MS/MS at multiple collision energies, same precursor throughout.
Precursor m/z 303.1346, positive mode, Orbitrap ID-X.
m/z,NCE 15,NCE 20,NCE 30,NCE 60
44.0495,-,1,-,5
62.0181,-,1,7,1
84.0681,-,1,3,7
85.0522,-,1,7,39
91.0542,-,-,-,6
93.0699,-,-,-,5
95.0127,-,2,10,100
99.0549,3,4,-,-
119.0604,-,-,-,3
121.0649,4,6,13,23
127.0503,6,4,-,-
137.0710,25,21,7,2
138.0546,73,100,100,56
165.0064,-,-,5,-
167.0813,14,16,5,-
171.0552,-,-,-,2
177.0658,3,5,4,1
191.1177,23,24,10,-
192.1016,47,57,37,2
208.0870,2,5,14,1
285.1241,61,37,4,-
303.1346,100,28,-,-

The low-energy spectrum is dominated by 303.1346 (C16H19N2O4+), the high-energy spectrum by 95.0127 (C5H3O2+).
Question: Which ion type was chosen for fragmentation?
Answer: [M+H]+
Question: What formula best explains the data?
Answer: C16H18N2O4
Question: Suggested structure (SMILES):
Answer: Cc1ccc(OCC(=O)NCCNC(=O)c2ccco2)cc1
